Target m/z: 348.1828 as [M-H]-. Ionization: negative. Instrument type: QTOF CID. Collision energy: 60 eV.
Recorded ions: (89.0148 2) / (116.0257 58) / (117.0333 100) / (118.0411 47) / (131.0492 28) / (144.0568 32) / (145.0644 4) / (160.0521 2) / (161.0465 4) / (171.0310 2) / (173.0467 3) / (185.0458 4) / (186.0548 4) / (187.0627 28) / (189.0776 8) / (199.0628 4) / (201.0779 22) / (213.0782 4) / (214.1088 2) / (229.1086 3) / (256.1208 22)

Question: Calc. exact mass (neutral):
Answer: 349.1903
Question: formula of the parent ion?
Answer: C20H22N5O-
Question: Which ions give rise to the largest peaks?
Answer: 256.1208 C13H14N5O-; 201.0779 C10H9N4O-; 189.0776 C9H9N4O-; 187.0627 C9H7N4O-; 186.0548 C9H6N4O-; 185.0458 C9H5N4O-; 118.0411 C6H4N3-; 116.0257 C6H2N3-
Question: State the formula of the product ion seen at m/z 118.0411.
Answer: C6H4N3-
Question: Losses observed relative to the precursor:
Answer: C7H8 (toluene) to 256.1208
Question: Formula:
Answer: C20H23N5O
Question: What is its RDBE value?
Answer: 12
Question: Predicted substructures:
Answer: amide, tertiary amine, benzene ring, pyridine, imidazole
Question: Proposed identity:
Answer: 4-benzyl-1-{1H-imidazo[4,5-c]pyridine-7-carbonyl}-2-methyl-1,4-diazepane
Question: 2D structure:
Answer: n1cc(C(=O)N2CCCN(Cc3ccccc3)CC2C)c2[nH]cnc2c1
